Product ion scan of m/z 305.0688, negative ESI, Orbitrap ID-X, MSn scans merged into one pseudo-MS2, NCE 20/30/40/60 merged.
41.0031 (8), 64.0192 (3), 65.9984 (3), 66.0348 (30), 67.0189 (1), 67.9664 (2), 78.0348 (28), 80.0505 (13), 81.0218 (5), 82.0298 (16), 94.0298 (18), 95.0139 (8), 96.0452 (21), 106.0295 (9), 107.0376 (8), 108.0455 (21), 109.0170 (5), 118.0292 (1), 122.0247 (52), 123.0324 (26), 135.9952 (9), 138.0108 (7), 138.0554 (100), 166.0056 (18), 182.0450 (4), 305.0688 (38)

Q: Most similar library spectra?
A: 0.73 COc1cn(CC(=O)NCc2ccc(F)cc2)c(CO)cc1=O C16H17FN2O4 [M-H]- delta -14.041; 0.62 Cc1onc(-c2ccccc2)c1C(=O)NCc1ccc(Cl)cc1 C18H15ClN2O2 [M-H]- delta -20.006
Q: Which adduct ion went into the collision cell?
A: [M-H]-
Q: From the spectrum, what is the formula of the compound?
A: C15H15ClN2O3
Q: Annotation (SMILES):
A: COc1cn(C)c(C(=O)NCc2ccc(Cl)cc2)cc1=O
